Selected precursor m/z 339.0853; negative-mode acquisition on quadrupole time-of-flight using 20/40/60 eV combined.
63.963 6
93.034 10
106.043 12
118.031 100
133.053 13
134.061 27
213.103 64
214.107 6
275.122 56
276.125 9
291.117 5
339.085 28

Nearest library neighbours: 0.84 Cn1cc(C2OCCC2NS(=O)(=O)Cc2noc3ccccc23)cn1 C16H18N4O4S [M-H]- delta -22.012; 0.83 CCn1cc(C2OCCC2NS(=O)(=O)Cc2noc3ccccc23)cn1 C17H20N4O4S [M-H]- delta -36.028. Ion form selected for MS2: [M-H]-. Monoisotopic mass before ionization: 340.0915. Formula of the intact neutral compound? C15H20N2O3S2. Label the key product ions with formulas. 134.061 C8H8NO-; 133.053 C8H7NO-; 118.031 C7H4NO-. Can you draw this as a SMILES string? CCSC1CCC(NS(=O)(=O)Cc2noc3ccccc23)C1.
